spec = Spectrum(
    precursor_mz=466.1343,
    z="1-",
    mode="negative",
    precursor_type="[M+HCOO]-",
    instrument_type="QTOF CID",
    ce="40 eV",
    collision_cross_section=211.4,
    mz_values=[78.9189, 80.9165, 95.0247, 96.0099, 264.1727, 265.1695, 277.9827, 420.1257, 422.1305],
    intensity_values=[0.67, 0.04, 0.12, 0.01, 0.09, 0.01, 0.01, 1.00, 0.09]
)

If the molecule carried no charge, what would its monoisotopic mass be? 421.1365
Which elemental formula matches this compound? C20H28BrN3O2
Record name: N-[2-(4-bromophenyl)-3-methylbutan-2-yl]-3-(3-tert-butyl-1,2,4-oxadiazol-5-yl)propanamide
Proposed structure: CC(C)C(C)(NC(=O)CCc1nc(C(C)(C)C)no1)c1ccc(Br)cc1
